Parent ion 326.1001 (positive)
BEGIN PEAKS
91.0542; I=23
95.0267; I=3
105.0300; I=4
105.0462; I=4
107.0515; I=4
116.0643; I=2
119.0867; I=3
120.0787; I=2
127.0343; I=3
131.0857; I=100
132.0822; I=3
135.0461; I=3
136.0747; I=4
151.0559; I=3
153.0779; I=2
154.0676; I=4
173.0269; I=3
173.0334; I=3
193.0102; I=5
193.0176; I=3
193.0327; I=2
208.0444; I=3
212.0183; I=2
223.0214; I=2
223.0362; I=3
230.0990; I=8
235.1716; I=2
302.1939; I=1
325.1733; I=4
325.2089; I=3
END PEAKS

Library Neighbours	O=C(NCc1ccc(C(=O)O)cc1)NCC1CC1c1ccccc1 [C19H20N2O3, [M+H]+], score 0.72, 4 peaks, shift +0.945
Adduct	[M+Na]+
Candidate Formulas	C12H13F4N5 (+0.6 ppm), C14H19F2NO2S (+1.4 ppm), C8H22ClN5O3S (-7.6 ppm); 38 CHNOPSFCl formulas within 10 ppm
Formula	C14H19F2NO2S
Precursor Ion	C14H19F2NNaO2S+
Fragments	193.0102 C5H8F2NaO2S+; 173.0269 C8H8NNaS+; 131.0857 C10H11+; 91.0542 C7H7+
Smiles	CC(F)(F)CCS(=O)(=O)NC1CCCc2ccccc21
Instrument	Bruker timsTOF Pro 2
Collision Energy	40 eV
Ccs	169.2
